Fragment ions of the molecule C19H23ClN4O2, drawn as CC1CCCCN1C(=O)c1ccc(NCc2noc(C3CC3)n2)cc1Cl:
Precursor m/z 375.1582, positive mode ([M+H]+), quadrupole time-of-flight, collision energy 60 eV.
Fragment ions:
strong (>30%): 166.0059 [C8H5ClNO+]
medium (5-30%): 140.0265 [C7H7ClN+] 139.0187 102.0342 [C7H4N+] 138.0110 [C7H5ClN+] 265.1103 [C14H18ClN2O+]
